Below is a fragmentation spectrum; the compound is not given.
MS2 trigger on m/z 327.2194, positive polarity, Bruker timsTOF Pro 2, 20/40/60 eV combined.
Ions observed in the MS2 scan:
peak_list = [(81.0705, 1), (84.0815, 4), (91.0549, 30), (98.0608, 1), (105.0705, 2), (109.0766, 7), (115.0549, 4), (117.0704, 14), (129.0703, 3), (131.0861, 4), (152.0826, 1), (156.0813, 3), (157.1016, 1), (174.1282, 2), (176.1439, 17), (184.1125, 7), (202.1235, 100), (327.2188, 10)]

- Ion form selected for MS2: [M+H]+
- Write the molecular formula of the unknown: C19H26N4O
- Structure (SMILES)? Cn1cc(CCNC(=O)N2CCCCC2Cc2ccccc2)cn1
